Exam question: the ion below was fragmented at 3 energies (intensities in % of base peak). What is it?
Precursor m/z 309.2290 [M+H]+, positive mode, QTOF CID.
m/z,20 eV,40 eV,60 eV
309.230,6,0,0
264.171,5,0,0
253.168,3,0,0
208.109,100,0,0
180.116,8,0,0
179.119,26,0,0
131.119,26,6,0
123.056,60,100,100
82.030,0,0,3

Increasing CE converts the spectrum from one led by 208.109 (C10H14N3O2+) to one led by 123.056 (C6H7N2O+).
Q: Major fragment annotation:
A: 208.109 C10H14N3O2+, 179.119 C10H15N2O+, 131.119 C6H15N2O+, 123.056 C6H7N2O+
Q: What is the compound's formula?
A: C16H28N4O2
Q: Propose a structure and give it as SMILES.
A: c1(C)nn(C(C)(C)C)c(C)c1C(=O)N(CC)CC(=O)NCC
